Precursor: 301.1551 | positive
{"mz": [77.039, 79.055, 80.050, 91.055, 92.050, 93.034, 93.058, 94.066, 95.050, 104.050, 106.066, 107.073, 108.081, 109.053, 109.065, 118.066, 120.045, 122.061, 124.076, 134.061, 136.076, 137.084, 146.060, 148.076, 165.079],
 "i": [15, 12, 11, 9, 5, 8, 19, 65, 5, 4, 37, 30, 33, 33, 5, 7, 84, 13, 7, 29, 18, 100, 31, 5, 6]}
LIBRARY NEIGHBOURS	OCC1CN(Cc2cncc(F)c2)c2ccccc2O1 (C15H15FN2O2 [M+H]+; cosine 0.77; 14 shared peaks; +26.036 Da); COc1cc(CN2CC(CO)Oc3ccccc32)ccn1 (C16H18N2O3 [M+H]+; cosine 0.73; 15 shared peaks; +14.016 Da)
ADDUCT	[M+H]+
FORMULA	C17H20N2O3
FRAGMENTS	137.084 C8H11NO+, 120.045 C7H6NO+, 94.066 C6H8N+
DIAGNOSTIC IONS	77.039 = phenyl
SMILES	C(c1cc(OC)cc(C)n1)N1CC(CO)Oc2ccccc21
INSTRUMENT	Bruker timsTOF Pro 2
COLLISION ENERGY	60 eV
CCS	167.2
